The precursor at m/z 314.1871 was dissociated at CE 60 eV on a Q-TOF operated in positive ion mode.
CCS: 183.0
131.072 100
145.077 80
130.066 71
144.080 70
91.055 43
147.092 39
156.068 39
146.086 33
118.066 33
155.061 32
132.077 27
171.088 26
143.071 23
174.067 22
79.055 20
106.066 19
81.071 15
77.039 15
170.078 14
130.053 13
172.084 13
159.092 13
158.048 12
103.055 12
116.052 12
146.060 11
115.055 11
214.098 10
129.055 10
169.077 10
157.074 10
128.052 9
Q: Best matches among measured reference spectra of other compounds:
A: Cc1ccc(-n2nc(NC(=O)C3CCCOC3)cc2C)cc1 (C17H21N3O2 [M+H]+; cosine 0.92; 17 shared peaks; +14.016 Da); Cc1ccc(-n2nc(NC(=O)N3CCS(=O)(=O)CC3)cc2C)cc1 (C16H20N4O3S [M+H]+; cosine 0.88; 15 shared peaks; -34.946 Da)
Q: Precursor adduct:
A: [M+H]+
Q: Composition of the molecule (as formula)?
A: C18H23N3O2
Q: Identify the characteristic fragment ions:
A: 77.039 = phenyl
Q: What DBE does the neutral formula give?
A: 9
Q: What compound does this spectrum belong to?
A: 2-cyclobutyl-2-hydroxy-N-[5-methyl-1-(4-methylphenyl)-1H-pyrazol-3-yl]propanamide
Q: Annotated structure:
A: Cc1ccc(-n2nc(NC(=O)C(C)(O)C3CCC3)cc2C)cc1
